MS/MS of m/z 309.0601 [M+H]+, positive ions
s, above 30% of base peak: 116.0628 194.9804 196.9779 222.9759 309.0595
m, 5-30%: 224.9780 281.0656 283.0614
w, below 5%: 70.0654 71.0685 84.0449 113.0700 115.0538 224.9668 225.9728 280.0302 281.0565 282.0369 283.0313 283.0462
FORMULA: C14H17BrN2O
PRECURSOR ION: C14H18BrN2O+
FRAGMENTS: 281.0656 C13H18BrN2+; 224.9780 C9H8BrNO+; 222.9759 C10H8BrO+; 194.9804 C9H8Br+; 116.0628 C9H8+
NEUTRAL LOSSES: CO (carbon monoxide) to 281.0656
SMILES: C1CC(N)CN1C(=O)C1(c2cccc(Br)c2)CC1
INSTRUMENT: Bruker timsTOF Pro 2
COLLISION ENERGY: 20 eV
CCS: 162.1
